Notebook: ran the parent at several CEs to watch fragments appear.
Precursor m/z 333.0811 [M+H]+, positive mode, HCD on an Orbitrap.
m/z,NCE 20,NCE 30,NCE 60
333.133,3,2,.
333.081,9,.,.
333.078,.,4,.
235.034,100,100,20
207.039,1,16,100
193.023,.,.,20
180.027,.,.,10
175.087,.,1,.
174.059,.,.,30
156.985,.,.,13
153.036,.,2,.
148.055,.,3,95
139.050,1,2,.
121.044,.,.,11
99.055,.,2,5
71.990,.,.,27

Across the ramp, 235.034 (C11H8FN2OS+) is the base peak at the low end and 207.039 (C10H8FN2S+) at the high end.
Fragments: 235.034 C11H8FN2OS+; 207.039 C10H8FN2S+; 193.023 C9H6FN2S+; 71.990 C2H2NS+
Formula: C15H13FN4O2S
Smiles: Cc1cc(NC(=O)CSc2nccn2-c2ccc(F)cc2)no1
